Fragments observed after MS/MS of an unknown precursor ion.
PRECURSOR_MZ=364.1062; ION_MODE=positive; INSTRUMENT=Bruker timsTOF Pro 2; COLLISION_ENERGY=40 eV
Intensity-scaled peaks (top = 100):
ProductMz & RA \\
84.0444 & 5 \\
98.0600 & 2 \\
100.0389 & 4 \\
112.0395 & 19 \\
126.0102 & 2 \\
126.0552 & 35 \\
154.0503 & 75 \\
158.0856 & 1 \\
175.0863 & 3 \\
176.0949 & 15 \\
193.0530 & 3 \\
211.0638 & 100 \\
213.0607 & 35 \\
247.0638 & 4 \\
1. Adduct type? [M+H]+
2. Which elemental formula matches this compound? C17H18ClN3O4
3. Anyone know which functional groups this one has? amide, lactam, imide, benzene ring, aryl chloride
4. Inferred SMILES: O=C(CCN1C(=O)CCC1=O)Nc1cc(N2CCCC2=O)ccc1Cl
5. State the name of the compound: N-[2-chloro-5-(2-oxopyrrolidin-1-yl)phenyl]-3-(2,5-dioxopyrrolidin-1-yl)propanamide
